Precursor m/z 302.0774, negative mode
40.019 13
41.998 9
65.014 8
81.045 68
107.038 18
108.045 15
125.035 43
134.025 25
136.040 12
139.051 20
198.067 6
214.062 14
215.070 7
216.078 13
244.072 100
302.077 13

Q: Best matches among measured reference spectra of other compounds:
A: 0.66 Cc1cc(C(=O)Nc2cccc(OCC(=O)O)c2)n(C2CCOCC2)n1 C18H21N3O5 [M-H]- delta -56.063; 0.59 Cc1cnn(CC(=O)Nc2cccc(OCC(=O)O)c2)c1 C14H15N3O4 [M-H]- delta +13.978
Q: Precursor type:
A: [M-H]-
Q: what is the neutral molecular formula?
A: C14H13N3O5
Q: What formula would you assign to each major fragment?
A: 244.072 C12H10N3O3-, 139.051 C6H7N2O2-, 134.025 C7H4NO2-, 125.035 C5H5N2O2-, 81.045 C4H5N2-
Q: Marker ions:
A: 41.998 = cyanate
Q: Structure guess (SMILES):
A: n1[nH]c(C)cc1C(=O)OCC(=O)Nc1ccc2c(c1)OCO2
Q: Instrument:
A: Orbitrap ID-X, MSn scans merged into one pseudo-MS2
Q: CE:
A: merged NCE 15/20/40/60
